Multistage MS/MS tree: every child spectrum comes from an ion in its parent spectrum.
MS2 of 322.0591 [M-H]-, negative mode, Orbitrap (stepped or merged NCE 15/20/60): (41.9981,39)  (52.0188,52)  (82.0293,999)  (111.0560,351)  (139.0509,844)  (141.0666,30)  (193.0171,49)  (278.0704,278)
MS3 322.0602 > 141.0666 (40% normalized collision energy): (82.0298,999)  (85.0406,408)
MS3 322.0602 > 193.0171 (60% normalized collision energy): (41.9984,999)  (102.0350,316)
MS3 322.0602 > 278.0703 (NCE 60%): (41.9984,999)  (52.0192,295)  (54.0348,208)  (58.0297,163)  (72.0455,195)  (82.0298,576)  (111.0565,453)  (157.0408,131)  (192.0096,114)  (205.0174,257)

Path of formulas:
C14H13ClN3O4- -(C8H4ClNO2)-> C6H9N2O2-
C14H13ClN3O4- -(C5H7NO3)-> C9H6ClN2O-
C14H13ClN3O4- -(CO2)-> C13H13ClN3O2-
Best-fit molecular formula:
C14H14ClN3O4
Structure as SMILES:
CN1N=C(C(=O)NC(C(=O)O)c2ccc(Cl)cc2)CCC1=O
